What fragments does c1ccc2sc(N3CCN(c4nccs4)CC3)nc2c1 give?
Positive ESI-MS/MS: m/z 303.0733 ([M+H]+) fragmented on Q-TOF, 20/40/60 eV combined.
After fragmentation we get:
mz,intensity,formula
303.074,999,C14H15N4S2+
177.049,517,C9H9N2S+
127.033,289,C5H7N2S+
150.038,152,
109.011,129,
153.049,109,C7H9N2S+
136.022,101,C7H6NS+
203.065,60,C11H11N2S+
100.022,36,
117.058,27,
CCS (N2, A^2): 237.4
